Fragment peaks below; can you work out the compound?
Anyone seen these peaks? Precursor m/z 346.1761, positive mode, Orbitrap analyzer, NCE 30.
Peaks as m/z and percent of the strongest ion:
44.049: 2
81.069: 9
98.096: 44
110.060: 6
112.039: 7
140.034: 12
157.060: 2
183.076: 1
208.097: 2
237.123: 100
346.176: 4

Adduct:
[M+H]+
What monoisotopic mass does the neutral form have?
345.1689
Best-fit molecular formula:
C18H23N3O4
Ring/double-bond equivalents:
9
Tentative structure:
Cc1cc(OCC2CCCN(C(=O)CN3C(=O)CCC3=O)C2)ccn1
